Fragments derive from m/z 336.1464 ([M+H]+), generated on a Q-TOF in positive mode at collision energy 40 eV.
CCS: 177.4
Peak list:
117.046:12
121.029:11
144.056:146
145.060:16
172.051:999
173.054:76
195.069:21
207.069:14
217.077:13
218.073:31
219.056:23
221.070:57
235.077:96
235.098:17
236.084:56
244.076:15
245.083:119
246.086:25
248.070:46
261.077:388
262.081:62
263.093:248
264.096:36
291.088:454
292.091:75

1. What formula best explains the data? C18H17N5O2
2. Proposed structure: CN(C)C(=O)c1cccc(NC(=O)c2cccc(-c3ncn[nH]3)c2)c1
3. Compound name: N-[3-(dimethylcarbamoyl)phenyl]-3-(1H-1,2,4-triazol-5-yl)benzamide
